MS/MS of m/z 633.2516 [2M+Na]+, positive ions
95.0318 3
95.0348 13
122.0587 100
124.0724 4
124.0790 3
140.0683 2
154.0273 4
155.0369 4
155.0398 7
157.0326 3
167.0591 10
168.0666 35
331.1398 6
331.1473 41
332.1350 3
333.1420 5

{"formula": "C14H19N5OS", "fragments": "124.0724 C5H11NNaO+; 122.0587 C5H9NNaO+", "smiles": "Cc1cccc(C)c1-n1nnnc1SC(C)C(=O)N(C)C", "instrument": "Bruker timsTOF Pro 2", "collision_energy": "60 eV", "ccs": "245.9"}
